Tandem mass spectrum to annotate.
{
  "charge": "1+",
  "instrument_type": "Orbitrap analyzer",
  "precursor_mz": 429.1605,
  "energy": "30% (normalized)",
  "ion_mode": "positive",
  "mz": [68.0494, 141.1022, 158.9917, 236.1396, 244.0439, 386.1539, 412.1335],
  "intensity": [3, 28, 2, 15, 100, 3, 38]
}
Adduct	[M+H]+
Formula	C18H25FN4O5S
Smiles	NC(=O)N1CCCC(CNC(=O)C2CC(O)CN2S(=O)(=O)c2ccc(F)cc2)C1
